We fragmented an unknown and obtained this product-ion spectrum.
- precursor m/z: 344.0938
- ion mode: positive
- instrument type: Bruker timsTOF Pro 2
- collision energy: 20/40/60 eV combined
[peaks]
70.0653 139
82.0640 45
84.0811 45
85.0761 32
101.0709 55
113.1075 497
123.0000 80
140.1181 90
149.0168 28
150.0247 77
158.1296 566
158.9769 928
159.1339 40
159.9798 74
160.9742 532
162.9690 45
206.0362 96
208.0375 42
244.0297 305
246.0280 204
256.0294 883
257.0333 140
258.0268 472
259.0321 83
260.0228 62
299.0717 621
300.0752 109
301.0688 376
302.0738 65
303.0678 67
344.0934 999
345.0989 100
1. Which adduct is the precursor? [M+H]+
2. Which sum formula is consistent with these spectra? C15H19Cl2N3O2
3. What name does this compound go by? 2-{4-[2-(3,4-dichlorophenyl)acetyl]-1,4-diazepan-1-yl}acetamide
4. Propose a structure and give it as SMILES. NC(=O)CN1CCCN(C(=O)Cc2ccc(Cl)c(Cl)c2)CC1
